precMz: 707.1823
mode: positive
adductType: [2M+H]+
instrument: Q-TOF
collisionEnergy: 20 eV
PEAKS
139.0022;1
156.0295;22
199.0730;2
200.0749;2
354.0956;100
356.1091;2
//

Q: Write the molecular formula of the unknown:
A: C17H14F3NO4
Q: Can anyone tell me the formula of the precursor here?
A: C34H29F6N2O8+
Q: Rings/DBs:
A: 10
Q: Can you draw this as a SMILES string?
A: O=C(O)c1coc(C(=O)NC2(c3cccc(C(F)(F)F)c3)CCC2)c1
